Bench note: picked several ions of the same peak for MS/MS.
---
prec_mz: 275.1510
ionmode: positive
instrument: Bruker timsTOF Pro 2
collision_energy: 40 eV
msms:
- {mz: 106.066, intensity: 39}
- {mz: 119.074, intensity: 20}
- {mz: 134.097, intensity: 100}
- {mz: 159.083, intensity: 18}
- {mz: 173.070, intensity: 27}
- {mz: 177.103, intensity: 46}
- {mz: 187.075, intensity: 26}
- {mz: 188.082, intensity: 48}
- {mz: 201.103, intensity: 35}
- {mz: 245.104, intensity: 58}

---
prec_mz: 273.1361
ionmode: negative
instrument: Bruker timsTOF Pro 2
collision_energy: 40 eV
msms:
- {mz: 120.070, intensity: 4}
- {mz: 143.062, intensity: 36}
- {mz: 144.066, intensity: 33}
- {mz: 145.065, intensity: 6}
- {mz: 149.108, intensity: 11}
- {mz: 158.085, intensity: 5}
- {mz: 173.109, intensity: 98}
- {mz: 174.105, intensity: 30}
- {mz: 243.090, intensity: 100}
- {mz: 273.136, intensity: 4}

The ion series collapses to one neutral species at 274.1437 from 275.1510 as [M+H]+, 274.1434 from 273.1361 as [M-H]-.
FORMULA: C14H18N4O2
FRAGMENTS: from the [M-H]- precursor, 243.090 C12H11N4O2-; 174.105 C10H12N3-; 149.108 C9H13N2-; 120.070 C7H8N2-
SMILES: CN(CC)c1cccc(Nc2cc(=O)n(C)c(=O)[nH]2)c1
